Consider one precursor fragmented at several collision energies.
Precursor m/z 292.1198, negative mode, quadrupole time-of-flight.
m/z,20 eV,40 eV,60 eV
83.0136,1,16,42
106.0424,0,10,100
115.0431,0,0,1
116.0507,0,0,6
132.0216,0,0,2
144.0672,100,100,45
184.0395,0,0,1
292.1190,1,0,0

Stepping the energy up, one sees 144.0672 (C6H10NO3-) lose its lead to 106.0424 (C7H6O-).
1. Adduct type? [M-H]-
2. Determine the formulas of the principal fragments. 144.0672 C6H10NO3-, 106.0424 C7H6O-, 83.0136 C4H3O2-
3. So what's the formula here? C15H19NO5
4. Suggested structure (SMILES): COc1ccccc1CC(=O)N1CCOCC1CC(=O)O
